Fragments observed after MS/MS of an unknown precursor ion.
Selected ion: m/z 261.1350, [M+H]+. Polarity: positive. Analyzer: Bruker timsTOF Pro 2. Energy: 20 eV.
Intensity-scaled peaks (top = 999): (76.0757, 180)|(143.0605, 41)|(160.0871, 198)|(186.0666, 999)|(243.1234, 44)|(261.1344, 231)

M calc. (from [M+H]+): 261.1350 - 1.0073 = 260.1277 Da
Only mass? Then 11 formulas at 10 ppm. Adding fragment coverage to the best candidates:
C13H16N4O2 +1.5 ppm, 100%
C8H17ClN8 +4.8 ppm, 97%
C11H21N2O3P -4.8 ppm, 97%
m/z 243.1234 is explained by C13H16N4O2 as C13H15N4O+; no subformula of C8H17ClN8 matches it.
Final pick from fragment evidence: C13H16N4O2, at +1.5 ppm, RDBE 8.
Top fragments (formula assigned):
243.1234 C13H15N4O+, loss of water (H2O)
186.0666 C10H8N3O+, loss of C3H9NO
160.0871 C9H10N3+, loss of C4H7NO2
143.0605 C9H7N2+, loss of C4H10N2O2
76.0757 C3H10NO+, loss of C10H7N3O
Rough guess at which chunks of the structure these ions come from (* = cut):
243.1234 *CCCNC(=O)Nc1cnn(-c2ccccc2)c1
186.0666 *C(=O)Nc1cnn(-c2ccccc2)c1
160.0871 *Nc1cnn(-c2ccccc2)c1
143.0605 *c1cnn(-c2ccccc2)c1
Record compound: 3-(3-hydroxypropyl)-1-(1-phenyl-1H-pyrazol-4-yl)urea [C13H16N4O2] c1ccc(-n2cc(NC(=O)NCCCO)cn2)cc1
Isomeric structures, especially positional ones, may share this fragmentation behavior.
